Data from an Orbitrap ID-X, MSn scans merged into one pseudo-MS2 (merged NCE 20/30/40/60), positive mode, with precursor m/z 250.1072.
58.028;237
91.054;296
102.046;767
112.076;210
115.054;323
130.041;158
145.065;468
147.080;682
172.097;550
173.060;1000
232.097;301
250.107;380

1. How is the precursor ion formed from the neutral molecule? [M+H]+
2. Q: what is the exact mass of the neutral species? 249.1001
3. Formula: C13H15NO4
4. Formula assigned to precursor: C13H16NO4+
5. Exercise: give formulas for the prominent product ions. 173.060 C11H9O2+, 147.080 C10H11O+, 102.046 C8H6+
6. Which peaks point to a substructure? 91.054 = benzyl/tropylium
7. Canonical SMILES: C(=O)(O)C1CC(=O)N(C)C1c1cccc(OC)c1
8. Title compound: 2-(3-methoxyphenyl)-1-methyl-5-oxopyrrolidine-3-carboxylic acid
